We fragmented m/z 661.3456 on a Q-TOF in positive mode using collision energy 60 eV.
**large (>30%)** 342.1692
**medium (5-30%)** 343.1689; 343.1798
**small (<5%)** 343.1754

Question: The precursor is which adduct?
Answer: [2M+Na]+
Question: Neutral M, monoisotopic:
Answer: 319.1784
Question: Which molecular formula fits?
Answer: C18H25NO4
Question: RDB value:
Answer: 7
